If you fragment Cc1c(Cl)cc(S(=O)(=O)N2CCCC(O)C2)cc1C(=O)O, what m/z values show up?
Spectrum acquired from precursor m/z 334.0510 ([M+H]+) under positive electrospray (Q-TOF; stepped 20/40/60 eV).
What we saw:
{mz: 77.039, int: 59 C6H5+ / mz: 82.065, int: 3 C5H8N+ / mz: 83.073, int: 3 C5H9N+ / mz: 84.080, int: 9 C5H10N+ / mz: 113.015, int: 29 C6H6Cl+ / mz: 141.010, int: 5 C7H6ClO+ / mz: 169.006, int: 73 C8H6ClO2+ / mz: 197.009, int: 3 / mz: 197.014, int: 4 / mz: 232.968, int: 17 C8H6ClO4S+ / mz: 261.994, int: 12 C9H9ClNO4S+ / mz: 316.041, int: 100 C13H15ClNO4S+ / mz: 334.050, int: 10 C13H17ClNO5S+}
CCS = 171.9
